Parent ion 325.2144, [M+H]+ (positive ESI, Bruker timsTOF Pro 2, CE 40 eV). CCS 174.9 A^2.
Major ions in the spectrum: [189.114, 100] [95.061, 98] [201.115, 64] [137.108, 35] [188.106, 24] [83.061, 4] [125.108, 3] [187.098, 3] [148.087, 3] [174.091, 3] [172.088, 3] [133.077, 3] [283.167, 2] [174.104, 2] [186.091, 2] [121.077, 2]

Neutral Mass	324.2062
Precursor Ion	C18H25N6+
Fragments	201.115 C11H13N4+; 189.114 C10H13N4+; 188.106 C10H12N4+; 137.108 C8H13N2+; 95.061 C5H7N2+
Formula	C18H24N6
Rdbe	10
Groups	aniline nitrogen; benzene ring; pyrazole
Smiles	Cc1nc(-c2ccc(C)c(NCc3cn(C(C)C)nc3C)c2)n[nH]1
Name	2-methyl-N-{[3-methyl-1-(propan-2-yl)-1H-pyrazol-4-yl]methyl}-5-(5-methyl-1H-1,2,4-triazol-3-yl)aniline
